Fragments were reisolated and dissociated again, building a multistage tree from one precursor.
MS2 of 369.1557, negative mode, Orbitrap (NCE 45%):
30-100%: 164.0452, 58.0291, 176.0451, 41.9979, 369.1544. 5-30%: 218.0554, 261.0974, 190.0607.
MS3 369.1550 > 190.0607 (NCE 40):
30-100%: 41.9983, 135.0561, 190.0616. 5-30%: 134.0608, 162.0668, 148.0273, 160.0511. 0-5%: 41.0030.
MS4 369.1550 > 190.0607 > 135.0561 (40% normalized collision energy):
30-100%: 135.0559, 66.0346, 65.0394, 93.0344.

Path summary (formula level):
C19H21N4O4- -(C10H13NO2)-> C9H8N3O2- -(C2HNO)-> C7H7N2O-
Adduct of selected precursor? [M-H]-. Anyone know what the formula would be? C19H22N4O4. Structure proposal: Cc1[nH]c2cc(=O)[nH]n2c(=O)c1CCC(=O)NC(CO)Cc1ccccc1.
